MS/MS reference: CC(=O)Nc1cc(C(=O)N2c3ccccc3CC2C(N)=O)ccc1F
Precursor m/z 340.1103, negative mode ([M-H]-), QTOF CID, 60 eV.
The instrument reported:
  274.0774;8
  175.0482;8
  162.0559;8
  160.0394;9
  157.0441;12
  157.0406;18
  153.0460;22
  144.0532;10
  144.0485;11
  144.0444;47
  136.0211;14 <C7H3FNO->
  132.0452;100
  131.0377;14 <C8H5NO->
  118.0292;23
  116.0504;81 <C8H6N->
  104.0508;11 <C7H6N->
  102.0368;11
  92.0263;24
  91.0183;23
  90.0348;9 <C6H4N->
CCS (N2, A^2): 175.6
